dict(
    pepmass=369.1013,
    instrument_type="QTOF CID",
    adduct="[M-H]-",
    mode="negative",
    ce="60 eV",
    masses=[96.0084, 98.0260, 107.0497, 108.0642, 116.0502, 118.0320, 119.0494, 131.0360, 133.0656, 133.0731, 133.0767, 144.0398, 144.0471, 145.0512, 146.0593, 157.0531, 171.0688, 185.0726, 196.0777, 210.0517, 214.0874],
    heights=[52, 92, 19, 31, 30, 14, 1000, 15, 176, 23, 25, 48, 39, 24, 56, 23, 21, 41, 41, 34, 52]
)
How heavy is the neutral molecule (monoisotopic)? 370.1084
Formula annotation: C20H19ClN2O3
Top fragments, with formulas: 133.0656 C9H9O-; 119.0494 C8H7O-; 98.0260 C4H4NO2-
What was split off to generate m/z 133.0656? C11H9ClN2O2
Annotation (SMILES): O=C(C1CC(=O)N(c2ccccc2Cl)C1)N1CCc2ccc(O)cc2C1
Can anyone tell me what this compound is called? 1-(2-chlorophenyl)-4-(7-hydroxy-1,2,3,4-tetrahydroisoquinoline-2-carbonyl)pyrrolidin-2-one
